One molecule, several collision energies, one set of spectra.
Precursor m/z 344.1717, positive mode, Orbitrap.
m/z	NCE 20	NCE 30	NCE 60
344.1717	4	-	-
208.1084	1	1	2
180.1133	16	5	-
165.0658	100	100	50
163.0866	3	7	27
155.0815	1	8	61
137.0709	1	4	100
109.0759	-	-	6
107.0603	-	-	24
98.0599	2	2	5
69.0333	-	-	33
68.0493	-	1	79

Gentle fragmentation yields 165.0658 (C8H9N2O2+) as the main ion, while stronger fragmentation makes 137.0709 (C7H9N2O+) the main ion.
Precursor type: [M+H]+. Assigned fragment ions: 180.1133 C9H14N3O+, 165.0658 C8H9N2O2+, 163.0866 C9H11N2O+, 137.0709 C7H9N2O+, 107.0603 C6H7N2+, 69.0333 C4H5O+, 68.0493 C4H6N+. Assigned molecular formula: C17H21N5O3. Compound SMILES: Cc1ncn(CC(=O)NCCn2nc(C3CC3)ccc2=O)c(=O)c1C.
